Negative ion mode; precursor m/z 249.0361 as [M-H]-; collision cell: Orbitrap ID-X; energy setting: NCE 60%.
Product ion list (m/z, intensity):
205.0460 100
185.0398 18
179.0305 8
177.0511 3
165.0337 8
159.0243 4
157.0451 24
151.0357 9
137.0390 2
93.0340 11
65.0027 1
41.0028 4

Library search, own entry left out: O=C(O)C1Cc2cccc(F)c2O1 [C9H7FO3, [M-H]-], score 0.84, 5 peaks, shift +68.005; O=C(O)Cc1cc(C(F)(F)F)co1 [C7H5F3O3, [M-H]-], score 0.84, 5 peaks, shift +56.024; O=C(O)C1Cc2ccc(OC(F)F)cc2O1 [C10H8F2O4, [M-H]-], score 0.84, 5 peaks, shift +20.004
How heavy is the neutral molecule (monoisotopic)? 250.0442
Formula: C13H8F2O3
Which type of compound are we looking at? Benzene and substituted derivatives / Biphenyls and derivatives
Deduced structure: O=C(O)c1cc(-c2ccc(F)cc2F)ccc1O
Exam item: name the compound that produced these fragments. diflunisal
